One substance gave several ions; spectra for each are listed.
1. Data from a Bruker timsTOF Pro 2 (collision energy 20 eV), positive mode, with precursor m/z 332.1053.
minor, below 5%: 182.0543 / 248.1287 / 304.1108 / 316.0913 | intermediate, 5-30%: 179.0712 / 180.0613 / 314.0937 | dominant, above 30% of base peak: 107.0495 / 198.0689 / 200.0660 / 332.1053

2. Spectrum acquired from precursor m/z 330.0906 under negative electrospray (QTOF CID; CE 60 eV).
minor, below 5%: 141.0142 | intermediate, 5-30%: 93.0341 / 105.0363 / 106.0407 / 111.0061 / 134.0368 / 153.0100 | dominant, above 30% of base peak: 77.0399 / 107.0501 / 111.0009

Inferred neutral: 331.0980 from 332.1053 as [M+H]+, 331.0979 from 330.0906 as [M-H]-
1. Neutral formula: C18H18ClNO3
2. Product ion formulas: from the [M+H]+ precursor, 314.0937 C18H17ClNO2+; 198.0689 C10H13ClNO+; 179.0712 C10H11O3+; 107.0495 C7H7O+
3. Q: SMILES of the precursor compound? O=C(Cc1ccc(O)cc1)N1CCOC(c2cccc(Cl)c2)C1
